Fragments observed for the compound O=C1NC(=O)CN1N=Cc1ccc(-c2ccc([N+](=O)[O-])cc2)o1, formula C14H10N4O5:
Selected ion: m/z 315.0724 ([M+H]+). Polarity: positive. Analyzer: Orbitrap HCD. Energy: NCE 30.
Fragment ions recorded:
Strong, over 30%: 150.0181 160.0388 215.0447 244.0711
Medium, 5 to 30%: 98.0345 101.0339 120.0200 121.0392 130.0406 169.0519 190.0497 198.0785 216.0524 221.0051 315.0725
